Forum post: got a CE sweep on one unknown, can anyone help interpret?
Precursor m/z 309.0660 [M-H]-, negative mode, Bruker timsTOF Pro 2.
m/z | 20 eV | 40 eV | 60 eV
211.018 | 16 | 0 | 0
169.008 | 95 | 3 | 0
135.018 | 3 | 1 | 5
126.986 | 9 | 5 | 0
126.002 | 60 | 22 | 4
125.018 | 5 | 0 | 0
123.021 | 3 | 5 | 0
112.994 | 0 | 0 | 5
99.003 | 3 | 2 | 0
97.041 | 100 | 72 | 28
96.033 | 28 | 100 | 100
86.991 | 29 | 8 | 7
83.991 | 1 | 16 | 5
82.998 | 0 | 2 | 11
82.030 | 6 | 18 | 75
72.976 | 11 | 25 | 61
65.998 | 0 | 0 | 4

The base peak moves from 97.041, C4H5N2O-, at the lowest energy to 96.033, C4H4N2O-, at the highest.
{"fragments": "211.018 C8H7N2O3S-; 169.008 C6H5N2O2S-; 97.041 C4H5N2O-; 96.033 C4H4N2O-; 86.991 C3H3OS-; 83.991 C3H2NS-; 82.030 C4H4NO-; 72.976 C2HOS-", "formula": "C12H14N4O4S", "smiles": "N(C(=O)CSCC(=O)Nc1cc(C)on1)c1cc(C)on1"}
